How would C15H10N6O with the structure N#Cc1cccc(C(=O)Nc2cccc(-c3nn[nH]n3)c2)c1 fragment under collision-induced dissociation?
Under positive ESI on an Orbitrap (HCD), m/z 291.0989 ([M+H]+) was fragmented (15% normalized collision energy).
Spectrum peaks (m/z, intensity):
m/z 291.0994: 37
m/z 263.0927: 100
m/z 248.0818: 71
m/z 245.0820: 6
m/z 221.0718: 6
m/z 135.0545: 19
m/z 130.0282: 59
m/z 81.0692: 4
